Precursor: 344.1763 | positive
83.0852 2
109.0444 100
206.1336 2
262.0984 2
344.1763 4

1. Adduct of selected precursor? [M+H]+
2. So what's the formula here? C19H22FN3O2
3. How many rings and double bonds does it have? 10
4. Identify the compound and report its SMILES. Cn1nc(C(=O)N(Cc2ccccc2F)C2CCCCC2)ccc1=O
5. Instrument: Orbitrap ID-X
6. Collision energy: 30% (normalized)
